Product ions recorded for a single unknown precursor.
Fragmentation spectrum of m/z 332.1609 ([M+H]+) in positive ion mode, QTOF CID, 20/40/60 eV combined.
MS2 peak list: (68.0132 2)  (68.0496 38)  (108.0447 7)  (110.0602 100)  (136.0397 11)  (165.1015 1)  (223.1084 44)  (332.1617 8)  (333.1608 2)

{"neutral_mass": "331.1532", "precursor_ion": "C17H22N3O4+", "fragments": "223.1084 C11H15N2O3+, 136.0397 C7H6NO2+, 110.0602 C6H8NO+, 108.0447 C6H6NO+, 68.0496 C4H6N+", "formula": "C17H21N3O4", "rdbe": "9", "groups": "amide, pyrrolidine", "smiles": "Cc1noc(C)c1COC1CCN(C(=O)c2conc2C2CC2)C1"}
